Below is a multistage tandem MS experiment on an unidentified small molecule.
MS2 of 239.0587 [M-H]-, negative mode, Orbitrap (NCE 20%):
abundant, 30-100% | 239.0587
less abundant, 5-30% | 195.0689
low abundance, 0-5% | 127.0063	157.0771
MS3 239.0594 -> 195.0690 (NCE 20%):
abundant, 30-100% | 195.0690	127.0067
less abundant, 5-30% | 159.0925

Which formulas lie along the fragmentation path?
C11H12ClN2O2- -(CO2)-> C10H12ClN2-
1. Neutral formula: C11H13ClN2O2
2. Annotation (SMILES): O=C(O)C1CCN(c2ccc(Cl)cn2)CC1
